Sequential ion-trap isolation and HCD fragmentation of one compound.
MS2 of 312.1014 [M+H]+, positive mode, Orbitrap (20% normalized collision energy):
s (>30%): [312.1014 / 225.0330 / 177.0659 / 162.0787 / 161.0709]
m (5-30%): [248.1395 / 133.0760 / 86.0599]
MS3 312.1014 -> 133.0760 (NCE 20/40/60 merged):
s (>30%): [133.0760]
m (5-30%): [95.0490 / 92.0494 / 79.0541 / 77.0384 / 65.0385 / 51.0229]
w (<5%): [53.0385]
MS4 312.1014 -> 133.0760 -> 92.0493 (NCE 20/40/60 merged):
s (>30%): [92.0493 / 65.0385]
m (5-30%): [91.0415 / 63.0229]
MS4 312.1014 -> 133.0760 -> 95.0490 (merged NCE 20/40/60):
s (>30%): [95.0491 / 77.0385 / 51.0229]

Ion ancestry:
C13H18N3O4S+ -(C5H9NO4S)-> C8H9N2+ -(C2H3N)-> C6H6N+
FORMULA: C13H17N3O4S
SMILES: Cc1[nH]nc(-c2ccc(S(=O)(=O)N3CCOCC3)o2)c1C
NAME: 4-{[5-(3,4-DIMETHYL-1H-PYRAZOL-5-YL)FURAN-2-YL]SULFONYL}MORPHOLINE
